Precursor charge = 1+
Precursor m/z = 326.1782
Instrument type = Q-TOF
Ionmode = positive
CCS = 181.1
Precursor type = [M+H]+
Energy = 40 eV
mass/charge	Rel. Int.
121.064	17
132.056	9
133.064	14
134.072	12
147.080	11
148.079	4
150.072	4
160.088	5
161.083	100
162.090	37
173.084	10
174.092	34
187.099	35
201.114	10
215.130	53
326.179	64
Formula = C18H20FN5
Smiles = Cc1nc(N2CCC(Nc3ccccc3F)CC2)c2cc[nH]c2n1
